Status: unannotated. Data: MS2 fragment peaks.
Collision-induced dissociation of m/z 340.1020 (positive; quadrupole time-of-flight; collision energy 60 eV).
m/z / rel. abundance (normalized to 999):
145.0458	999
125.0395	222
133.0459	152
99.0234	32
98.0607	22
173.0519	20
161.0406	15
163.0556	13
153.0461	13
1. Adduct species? [M+H]+
2. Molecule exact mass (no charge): 339.0941
3. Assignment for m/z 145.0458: C10H6F+
4. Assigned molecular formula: C16H18FNO4S
5. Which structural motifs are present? methoxy, sulfonamide, benzene ring, morpholine, aryl fluoride
6. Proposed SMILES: c1cccc2ccc(S(=O)(=O)N3CCOC(COC)C3)c(F)c12
